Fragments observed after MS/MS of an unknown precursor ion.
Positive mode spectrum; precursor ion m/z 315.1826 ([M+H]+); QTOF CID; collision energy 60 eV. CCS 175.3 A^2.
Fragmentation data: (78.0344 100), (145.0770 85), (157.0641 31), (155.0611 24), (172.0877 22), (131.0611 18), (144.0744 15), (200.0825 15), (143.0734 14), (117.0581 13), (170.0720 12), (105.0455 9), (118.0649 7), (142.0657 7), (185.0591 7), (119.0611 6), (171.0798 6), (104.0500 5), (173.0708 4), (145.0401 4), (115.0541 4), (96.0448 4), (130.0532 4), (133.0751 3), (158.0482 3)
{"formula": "C17H22N4O2", "smiles": "CCc1c(C(=O)N2CC(C)OC(C)C2)cnn1-c1ccccn1"}
